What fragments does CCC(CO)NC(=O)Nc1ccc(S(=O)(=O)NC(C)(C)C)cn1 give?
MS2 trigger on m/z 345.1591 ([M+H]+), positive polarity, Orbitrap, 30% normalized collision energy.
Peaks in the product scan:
strong (>30%): 90.0912 174.0332 200.0124 230.0959 256.0750
medium (5-30%): 72.0807
weak (<5%): 55.0542 289.0968 345.1585
